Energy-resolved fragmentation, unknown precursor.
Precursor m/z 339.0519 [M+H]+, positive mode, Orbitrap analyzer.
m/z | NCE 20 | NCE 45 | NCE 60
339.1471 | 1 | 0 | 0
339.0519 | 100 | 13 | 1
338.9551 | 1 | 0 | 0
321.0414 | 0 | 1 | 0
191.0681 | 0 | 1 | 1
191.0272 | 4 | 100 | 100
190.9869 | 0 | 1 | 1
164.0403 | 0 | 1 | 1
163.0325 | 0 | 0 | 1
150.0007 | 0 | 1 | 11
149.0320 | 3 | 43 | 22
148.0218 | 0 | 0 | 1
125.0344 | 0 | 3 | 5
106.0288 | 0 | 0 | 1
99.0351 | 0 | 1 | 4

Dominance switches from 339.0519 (C14H10F3N4OS+) to 191.0272 (C9H7N2OS+) across the collision energy range.
1. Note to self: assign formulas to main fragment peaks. 191.0272 C9H7N2OS+; 149.0320 C5H4F3N2+
2. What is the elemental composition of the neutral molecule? C14H9F3N4OS
3. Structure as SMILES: Cc1nc2cc(NC(=O)c3nccc(C(F)(F)F)n3)ccc2s1
